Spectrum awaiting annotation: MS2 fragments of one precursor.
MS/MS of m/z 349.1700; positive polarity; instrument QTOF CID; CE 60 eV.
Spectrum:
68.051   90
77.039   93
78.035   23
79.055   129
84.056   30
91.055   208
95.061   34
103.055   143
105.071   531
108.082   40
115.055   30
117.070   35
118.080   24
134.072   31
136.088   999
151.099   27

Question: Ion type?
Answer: [M+H]+
Question: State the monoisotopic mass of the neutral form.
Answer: 348.1620
Question: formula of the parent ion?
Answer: C17H25N4O2S+
Question: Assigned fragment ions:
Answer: 136.088 C7H10N3+, 117.070 C9H9+, 105.071 C8H9+, 103.055 C8H7+, 95.061 C5H7N2+, 91.055 C7H7+, 77.039 C6H5+, 68.051 C4H6N+
Question: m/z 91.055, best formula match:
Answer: C7H7+
Question: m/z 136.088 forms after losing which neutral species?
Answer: C10H15NO2S
Question: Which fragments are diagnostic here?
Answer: 91.055 = benzyl/tropylium; 77.039 = phenyl
Question: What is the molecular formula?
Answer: C17H24N4O2S
Question: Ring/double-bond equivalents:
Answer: 8
Question: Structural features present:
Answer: sulfonamide, benzene ring
Question: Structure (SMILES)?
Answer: CCc1ccc(S(=O)(=O)NC2CCCn3nc(C)nc32)cc1CC
